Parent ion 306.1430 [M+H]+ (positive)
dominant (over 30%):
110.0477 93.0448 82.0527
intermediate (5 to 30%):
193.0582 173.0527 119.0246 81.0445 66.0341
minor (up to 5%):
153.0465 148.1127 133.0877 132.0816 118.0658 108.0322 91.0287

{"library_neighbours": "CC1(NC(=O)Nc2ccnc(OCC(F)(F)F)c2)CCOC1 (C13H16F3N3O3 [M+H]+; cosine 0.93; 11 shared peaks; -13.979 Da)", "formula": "C13H18F3N3O2", "fragments": "193.0582 C7H8F3N2O+; 173.0527 C7H7F2N2O+; 110.0477 C5H6N2O+; 93.0448 C5H5N2+; 82.0527 C4H6N2+; 81.0445 C4H5N2+; 66.0341 C4H4N+", "rdbe": "5", "groups": "urea; pyridine; trifluoromethyl", "smiles": "CCC(CC)NC(=O)Nc1ccnc(OCC(F)(F)F)c1", "instrument": "Bruker timsTOF Pro 2", "collision_energy": "60 eV", "ccs": "172.9"}
